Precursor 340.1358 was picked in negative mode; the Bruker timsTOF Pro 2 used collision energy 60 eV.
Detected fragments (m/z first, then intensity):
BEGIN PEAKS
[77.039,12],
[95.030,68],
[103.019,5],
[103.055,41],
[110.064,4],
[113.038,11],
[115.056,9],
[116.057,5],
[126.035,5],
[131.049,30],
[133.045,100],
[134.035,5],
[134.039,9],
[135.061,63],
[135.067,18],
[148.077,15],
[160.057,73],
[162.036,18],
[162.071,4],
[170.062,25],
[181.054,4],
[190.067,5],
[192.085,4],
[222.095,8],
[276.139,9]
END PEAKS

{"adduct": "[M-H]-", "formula": "C20H20FNO3", "smiles": "c1cc(CCC(=O)N2CCCC2c2ccc(F)cc2)ccc1C(=O)O"}
